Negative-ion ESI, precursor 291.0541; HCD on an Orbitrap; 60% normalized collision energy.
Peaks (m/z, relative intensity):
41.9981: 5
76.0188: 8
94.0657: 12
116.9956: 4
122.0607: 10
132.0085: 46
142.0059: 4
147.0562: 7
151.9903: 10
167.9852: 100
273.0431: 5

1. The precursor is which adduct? [M-H]-
2. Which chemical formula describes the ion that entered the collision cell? C14H12ClN2O3-
3. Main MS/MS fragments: 167.9852 C7H3ClNO2-, 151.9903 C7H3ClNO-, 132.0085 C7H2NO2-, 122.0607 C7H8NO-, 94.0657 C6H8N-
4. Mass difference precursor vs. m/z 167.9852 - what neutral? C7H9NO
5. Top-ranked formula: C14H13ClN2O3
6. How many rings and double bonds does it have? 9
7. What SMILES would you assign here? C(=O)(Nc1ccc(Cl)cc1O)c1cc(CC)[nH]c(=O)c1
